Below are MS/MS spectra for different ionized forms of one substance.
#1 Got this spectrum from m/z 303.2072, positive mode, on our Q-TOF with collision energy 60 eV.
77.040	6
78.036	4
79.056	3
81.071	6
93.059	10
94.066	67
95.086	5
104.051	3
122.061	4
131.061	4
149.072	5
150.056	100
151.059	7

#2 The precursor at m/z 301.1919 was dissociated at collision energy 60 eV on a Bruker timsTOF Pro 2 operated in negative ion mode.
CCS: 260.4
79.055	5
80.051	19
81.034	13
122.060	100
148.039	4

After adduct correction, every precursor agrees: 302.1999 from 303.2072 as [M+H]+; 302.1992 from 301.1919 as [M-H]-.
1. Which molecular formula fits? C18H26N2O2
2. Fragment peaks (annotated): from the [M-H]- precursor, 148.039 C8H6NO2-, 122.060 C7H8NO-, 81.034 C5H5O-, 80.051 C5H6N-, 79.055 C6H7-
3. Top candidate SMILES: Cc1cc(C)c(C(=O)NC2CCC3CCCCC3C2)c(=O)[nH]1
